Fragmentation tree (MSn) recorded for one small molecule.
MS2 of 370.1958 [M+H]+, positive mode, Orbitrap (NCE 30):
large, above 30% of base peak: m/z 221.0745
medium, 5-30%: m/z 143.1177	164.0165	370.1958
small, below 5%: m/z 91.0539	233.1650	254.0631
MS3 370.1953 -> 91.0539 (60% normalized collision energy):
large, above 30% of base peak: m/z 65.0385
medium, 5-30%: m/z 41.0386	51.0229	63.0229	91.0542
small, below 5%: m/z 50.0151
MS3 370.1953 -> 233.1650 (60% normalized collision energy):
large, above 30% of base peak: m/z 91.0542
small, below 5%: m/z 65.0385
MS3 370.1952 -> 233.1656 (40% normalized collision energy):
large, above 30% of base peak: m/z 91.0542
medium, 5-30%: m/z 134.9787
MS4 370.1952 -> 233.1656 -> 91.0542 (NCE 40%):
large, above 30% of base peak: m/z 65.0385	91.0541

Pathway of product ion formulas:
C21H28N3OS+ -(C14H21N3OS)-> C7H7+
C21H28N3OS+ -(C7H7NS)-> C14H21N2O+ -(C7H14N2O)-> C7H7+
Proposed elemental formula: C21H27N3OS. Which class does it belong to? Organoheterocyclic compounds / Thienopyrroles. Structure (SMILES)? CC(C)N(CCCNC(=O)c1cc2sccc2n1C)Cc1ccccc1.
